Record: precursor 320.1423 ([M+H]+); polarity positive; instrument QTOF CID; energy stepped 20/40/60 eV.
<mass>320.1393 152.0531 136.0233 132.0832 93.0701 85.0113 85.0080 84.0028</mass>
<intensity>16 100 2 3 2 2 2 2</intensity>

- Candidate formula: C16H21N3O2S
- Can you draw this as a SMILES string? CC(NC(=O)C1CC(=O)N(C2CC2)C1)c1csc(C2CC2)n1
